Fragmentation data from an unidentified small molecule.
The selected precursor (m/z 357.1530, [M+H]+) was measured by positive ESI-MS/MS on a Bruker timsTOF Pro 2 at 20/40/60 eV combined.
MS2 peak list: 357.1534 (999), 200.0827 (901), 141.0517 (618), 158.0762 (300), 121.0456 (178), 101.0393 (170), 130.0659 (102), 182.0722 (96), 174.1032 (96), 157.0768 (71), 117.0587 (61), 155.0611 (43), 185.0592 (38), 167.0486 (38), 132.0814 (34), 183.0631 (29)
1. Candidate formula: C19H18F2N4O
2. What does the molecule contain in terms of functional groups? urea; benzene ring; pyrazole; aryl fluoride
3. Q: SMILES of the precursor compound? Cn1cc(-c2ccccc2)c(NC(=O)NCCc2cc(F)cc(F)c2)n1
